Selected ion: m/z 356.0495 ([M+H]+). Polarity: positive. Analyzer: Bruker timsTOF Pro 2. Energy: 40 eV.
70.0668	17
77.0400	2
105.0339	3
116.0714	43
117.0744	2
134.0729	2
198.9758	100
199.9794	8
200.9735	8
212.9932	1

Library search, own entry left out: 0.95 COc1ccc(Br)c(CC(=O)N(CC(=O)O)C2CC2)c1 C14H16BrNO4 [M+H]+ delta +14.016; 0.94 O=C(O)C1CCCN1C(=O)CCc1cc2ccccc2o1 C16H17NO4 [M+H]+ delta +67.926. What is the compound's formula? C15H18BrNO4. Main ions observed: 198.9758 C8H8BrO+; 116.0714 C5H10NO2+; 105.0339 C7H5O+; 70.0668 C4H8N+. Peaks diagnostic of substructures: 70.0668 = pyrrolinium (proline/pyrrolidine immonium). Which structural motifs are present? carboxylic acid, amide, methoxy, benzene ring, pyrrolidine, aryl bromide. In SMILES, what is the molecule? COc1ccc(CCC(=O)N2CCCC2C(=O)O)cc1Br.
